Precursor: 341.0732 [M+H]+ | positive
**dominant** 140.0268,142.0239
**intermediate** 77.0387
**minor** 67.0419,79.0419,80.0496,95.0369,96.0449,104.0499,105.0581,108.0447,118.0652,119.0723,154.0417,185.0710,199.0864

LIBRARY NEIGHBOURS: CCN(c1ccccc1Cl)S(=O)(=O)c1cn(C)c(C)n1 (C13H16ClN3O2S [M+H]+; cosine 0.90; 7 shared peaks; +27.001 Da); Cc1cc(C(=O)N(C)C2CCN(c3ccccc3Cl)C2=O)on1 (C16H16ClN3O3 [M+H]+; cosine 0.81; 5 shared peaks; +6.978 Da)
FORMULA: C15H17ClN2O3S
PRECURSOR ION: C15H18ClN2O3S+
FRAGMENTS: 140.0268 C7H7ClN+; 77.0387 C6H5+
GROUPS: aniline nitrogen; sulfonamide; benzene ring; pyridine; aryl chloride
SMILES: CCOc1ccncc1S(=O)(=O)N(CC)c1ccccc1Cl
INSTRUMENT: Bruker timsTOF Pro 2
COLLISION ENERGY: 60 eV
CCS: 170.8
